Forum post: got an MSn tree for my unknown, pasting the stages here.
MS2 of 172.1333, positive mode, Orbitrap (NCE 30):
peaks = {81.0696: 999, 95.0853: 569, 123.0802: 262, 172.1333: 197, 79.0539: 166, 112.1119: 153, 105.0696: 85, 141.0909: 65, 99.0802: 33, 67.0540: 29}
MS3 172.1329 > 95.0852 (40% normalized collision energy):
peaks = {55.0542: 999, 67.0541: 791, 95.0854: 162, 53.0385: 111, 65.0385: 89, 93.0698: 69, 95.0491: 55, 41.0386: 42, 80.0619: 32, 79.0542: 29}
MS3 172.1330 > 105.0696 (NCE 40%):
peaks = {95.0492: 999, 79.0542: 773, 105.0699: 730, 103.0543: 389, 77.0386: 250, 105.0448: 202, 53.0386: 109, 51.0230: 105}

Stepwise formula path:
C9H18NO2+ -(C2H7NO2)-> C7H11+
C9H18NO2+ -(CH9NO2)-> C8H9+
Question: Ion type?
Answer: [M+H]+
Question: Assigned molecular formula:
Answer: C9H17NO2
Question: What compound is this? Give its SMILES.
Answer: CNC1(CC(=O)O)CCCCC1
